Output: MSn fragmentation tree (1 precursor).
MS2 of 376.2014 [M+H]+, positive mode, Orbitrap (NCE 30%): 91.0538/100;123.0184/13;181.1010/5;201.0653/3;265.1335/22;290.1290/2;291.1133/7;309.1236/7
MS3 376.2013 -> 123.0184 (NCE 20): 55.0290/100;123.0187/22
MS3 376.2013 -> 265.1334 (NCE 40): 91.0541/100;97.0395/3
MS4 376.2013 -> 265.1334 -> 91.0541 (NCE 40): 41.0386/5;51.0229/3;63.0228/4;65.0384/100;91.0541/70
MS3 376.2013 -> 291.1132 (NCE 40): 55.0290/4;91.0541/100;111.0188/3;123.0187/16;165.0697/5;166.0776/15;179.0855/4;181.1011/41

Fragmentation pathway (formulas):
C23H26N3O2+ -(C6H9NO)-> C17H17N2O+ -(C10H10N2O)-> C7H7+
C23H26N3O2+ -(C5H11N)-> C18H15N2O2+
Give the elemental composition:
C23H25N3O2
Top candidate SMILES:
O=C(NC1CCCC1)c1cn(Cc2ccccc2)nc1OCc1ccccc1
